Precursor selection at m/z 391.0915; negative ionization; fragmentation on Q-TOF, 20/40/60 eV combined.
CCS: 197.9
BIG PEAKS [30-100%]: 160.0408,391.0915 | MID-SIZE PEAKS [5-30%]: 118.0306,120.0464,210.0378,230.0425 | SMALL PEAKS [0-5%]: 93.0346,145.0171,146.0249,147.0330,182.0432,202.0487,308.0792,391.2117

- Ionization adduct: [M-H]-
- Which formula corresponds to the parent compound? C19H15F3N2O4
- Structural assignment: CN1C(=O)c2ccc(C(=O)NCc3ccc(OCC(F)(F)F)cc3)cc2C1=O
- Structure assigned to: 2-methyl-1,3-dioxo-N-{[4-(2,2,2-trifluoroethoxy)phenyl]methyl}-2,3-dihydro-1H-isoindole-5-carboxamide
